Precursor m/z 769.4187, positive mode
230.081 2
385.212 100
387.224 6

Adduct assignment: [2M+H]+. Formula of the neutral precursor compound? C22H28N2O4. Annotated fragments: 385.212 C22H29N2O4+. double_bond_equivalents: 10. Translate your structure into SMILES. CCCCN1C(=O)c2ccc(C(=O)N3CCC(C4CCOC4)CC3)cc2C1=O. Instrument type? Bruker timsTOF Pro 2. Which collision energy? 40 eV. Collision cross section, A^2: 285.7.
